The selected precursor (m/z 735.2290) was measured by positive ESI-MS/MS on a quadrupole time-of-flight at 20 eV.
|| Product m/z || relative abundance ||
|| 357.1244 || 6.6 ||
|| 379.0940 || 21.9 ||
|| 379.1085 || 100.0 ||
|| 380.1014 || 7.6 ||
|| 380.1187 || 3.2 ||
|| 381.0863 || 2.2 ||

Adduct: [2M+Na]+
Formula: C16H18F2N2O5
